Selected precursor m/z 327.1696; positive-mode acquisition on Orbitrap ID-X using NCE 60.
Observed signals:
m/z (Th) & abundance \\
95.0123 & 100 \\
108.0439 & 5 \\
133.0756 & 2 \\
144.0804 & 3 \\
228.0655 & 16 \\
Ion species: [M+H]+. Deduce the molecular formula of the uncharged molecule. C19H22N2O3. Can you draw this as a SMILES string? CN(C(=O)c1ccco1)c1ccccc1C(=O)NC1CCCCC1. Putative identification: N-[2-(cyclohexylcarbamoyl)phenyl]-N-methylfuran-2-carboxamide.
